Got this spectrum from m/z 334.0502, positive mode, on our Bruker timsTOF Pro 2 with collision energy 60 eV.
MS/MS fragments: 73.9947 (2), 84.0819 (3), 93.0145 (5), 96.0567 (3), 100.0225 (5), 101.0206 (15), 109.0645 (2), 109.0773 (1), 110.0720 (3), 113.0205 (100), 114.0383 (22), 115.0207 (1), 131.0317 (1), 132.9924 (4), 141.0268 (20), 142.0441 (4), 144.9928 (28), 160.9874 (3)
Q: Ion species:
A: [M+H]+
Q: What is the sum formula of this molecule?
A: C12H13F2N3O2S2
Q: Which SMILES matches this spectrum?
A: CC(C)(C)c1nsc(NS(=O)(=O)c2ccc(F)c(F)c2)n1
